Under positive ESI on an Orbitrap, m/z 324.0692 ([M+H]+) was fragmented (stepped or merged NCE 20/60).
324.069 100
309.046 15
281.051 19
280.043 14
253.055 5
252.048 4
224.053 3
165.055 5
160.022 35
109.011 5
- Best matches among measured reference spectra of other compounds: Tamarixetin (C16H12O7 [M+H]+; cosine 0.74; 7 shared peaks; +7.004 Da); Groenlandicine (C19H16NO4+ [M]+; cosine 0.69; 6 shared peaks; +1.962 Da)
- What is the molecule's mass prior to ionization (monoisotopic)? 323.0616
- Neutral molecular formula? C18H13NO3S
- Can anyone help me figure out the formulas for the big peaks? 309.046 C17H11NO3S+, 281.051 C16H11NO2S+, 280.043 C16H10NO2S+
- Class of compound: 1-benzopyrans
- Deduced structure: CCc1cc2c(=O)c(-c3nc4ccccc4s3)coc2cc1O
